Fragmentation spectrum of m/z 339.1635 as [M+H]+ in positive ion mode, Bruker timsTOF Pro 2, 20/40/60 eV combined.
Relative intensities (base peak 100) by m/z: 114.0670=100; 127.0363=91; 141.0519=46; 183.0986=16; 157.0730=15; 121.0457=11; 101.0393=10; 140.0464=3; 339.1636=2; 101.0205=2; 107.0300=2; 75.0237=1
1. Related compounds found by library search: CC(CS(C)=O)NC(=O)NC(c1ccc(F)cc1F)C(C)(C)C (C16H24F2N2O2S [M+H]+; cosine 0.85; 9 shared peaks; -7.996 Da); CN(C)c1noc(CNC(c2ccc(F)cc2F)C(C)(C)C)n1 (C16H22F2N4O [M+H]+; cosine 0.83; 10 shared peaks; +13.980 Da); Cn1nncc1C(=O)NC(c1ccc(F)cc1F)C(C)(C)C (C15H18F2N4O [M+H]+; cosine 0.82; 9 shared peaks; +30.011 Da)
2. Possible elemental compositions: C11H23F5N4S (-0.4 ppm), C16H20F2N4O2 (+2.3 ppm), C18H23FO5 (+9.7 ppm); 45 CHNOPSFCl formulas within 10 ppm
3. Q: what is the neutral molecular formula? C16H20F2N4O2
4. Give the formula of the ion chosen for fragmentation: C16H21F2N4O2+
5. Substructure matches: urea, benzene ring, aryl fluoride
6. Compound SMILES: Cc1nc(CNC(=O)NC(c2ccc(F)cc2F)C(C)(C)C)no1
